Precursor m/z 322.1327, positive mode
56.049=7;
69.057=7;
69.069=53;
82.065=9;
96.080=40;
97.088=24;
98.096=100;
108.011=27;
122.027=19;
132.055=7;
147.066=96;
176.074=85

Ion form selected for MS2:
[M+H]+
Top-ranked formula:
C14H19N5O2S
Structural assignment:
CS(=O)(=O)N1CCC(CNc2ncnc3cnccc23)CC1
Which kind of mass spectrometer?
Orbitrap ID-X
CE:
NCE 60
